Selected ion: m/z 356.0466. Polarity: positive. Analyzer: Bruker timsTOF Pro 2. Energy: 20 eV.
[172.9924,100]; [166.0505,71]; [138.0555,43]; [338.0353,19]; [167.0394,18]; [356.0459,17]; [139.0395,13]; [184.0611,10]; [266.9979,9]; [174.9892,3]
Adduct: [M+H]+
Neutral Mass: 355.0378
Formula: C16H15Cl2NO4
Fragments: 172.9924 C8H7Cl2+; 166.0505 C8H8NO3+; 138.0555 C7H8NO2+
Smiles: Cc1coc(CC(=O)O)c1C(=O)NC(C)c1ccc(Cl)cc1Cl
